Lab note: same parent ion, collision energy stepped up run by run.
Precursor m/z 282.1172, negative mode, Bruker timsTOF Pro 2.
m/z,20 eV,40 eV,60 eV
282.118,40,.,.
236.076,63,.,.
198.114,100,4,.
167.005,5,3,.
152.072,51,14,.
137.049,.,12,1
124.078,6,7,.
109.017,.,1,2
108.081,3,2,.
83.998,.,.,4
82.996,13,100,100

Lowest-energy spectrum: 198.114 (C10H16NO3-) on top. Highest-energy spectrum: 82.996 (C4H3S-) on top.
Question: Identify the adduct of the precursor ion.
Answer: [M-H]-
Question: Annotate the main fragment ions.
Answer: 236.076 C12H14NO2S-; 198.114 C10H16NO3-; 152.072 C8H10NO2-; 137.049 C7H7NO2-; 82.996 C4H3S-
Question: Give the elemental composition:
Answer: C14H21NO3S
Question: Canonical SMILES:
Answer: CCOC1CC(O)(CNC(=O)c2cccs2)C1(C)C
